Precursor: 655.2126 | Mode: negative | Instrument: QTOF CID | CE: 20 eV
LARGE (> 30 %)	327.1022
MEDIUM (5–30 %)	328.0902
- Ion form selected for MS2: [2M-H]-
- Assigned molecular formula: C14H20N2O5S
- Peak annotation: 327.1022 C14H19N2O5S-
